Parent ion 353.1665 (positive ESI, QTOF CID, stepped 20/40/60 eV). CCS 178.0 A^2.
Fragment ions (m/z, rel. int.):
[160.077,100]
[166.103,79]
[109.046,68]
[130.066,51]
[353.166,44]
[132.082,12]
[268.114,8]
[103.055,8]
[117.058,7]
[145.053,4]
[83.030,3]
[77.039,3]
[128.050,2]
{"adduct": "[M+H]+", "neutral_mass": "352.1587", "precursor_ion": "C21H22FN2O2+", "fragments": "166.103 C10H13FN+, 145.053 C9H7NO+, 109.046 C7H6F+", "diagnostic_ions": "109.046 = fluorobenzyl", "formula": "C21H21FN2O2", "groups": "amide; methoxy; benzene ring; indole; aryl fluoride", "smiles": "COc1cccc2[nH]cc(CC(=O)N(Cc3ccccc3F)C3CC3)c12"}
